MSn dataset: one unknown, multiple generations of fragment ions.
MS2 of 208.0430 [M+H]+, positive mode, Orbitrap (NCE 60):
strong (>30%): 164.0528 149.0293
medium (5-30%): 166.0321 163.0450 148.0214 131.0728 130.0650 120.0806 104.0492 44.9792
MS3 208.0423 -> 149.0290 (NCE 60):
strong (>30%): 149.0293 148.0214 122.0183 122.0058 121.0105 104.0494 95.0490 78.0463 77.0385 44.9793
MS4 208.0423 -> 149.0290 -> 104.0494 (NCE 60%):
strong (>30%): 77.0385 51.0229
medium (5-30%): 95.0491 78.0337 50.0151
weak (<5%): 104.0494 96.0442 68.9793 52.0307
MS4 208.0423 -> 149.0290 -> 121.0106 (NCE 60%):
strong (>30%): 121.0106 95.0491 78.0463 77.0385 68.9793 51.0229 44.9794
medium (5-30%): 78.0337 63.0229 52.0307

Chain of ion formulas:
C10H10NO2S+ -(C2H3O2)-> C8H7NS+ -(CHS)-> C7H6N+
C10H10NO2S+ -(C2H3O2)-> C8H7NS+ -(CH2N)-> C7H5S+
Write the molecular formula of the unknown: C10H9NO2S. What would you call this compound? 4,6-dimethylthieno[2,3-b]pyridine-2-carboxylic acid. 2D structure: Cc1cc(C)c2cc(C(=O)O)sc2n1.
